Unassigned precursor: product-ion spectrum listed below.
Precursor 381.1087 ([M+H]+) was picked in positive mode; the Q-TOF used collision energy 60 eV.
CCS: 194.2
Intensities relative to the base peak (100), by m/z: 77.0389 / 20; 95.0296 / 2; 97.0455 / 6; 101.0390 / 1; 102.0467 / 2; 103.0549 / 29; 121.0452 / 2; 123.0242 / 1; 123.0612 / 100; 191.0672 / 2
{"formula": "C18H18F2N2O3S", "smiles": "Fc1ccc(C(=O)NCc2ccc(C)c(F)c2)cc1S(=O)(=O)N1CCC1"}
